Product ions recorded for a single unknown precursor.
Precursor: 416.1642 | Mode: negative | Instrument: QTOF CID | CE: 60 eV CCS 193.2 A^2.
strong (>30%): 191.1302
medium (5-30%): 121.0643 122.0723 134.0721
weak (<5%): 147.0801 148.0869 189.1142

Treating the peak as [M-H]- leaves a neutral of 416.1642 + 1.0073 = 417.1715 Da.
Mass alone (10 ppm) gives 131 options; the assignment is C21H25ClFN5O, error -4.1 ppm, RDBE 11.
Interpretation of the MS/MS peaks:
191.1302 C10H15N4-, loss of C11H9ClFNO
189.1142 C10H13N4-, loss of C11H11ClFNO
134.0721 C7H8N3-, loss of C14H16ClFN2O
122.0723 C6H8N3-, loss of C15H16ClFN2O
Cleaved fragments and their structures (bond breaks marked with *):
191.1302 *N1CCCC(c2n[nH]c(C3CC3)n2)C1
189.1142 *N1CCCC(c2n[nH]c(C3CC3)n2)C1
122.0723 *C(*)c1n[nH]c(C2CC2)n1
In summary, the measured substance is O=C(NCC1(c2ccc(F)cc2Cl)CC1)N1CCCC(c2n[nH]c(C3CC3)n2)C1, of composition C21H25ClFN5O.
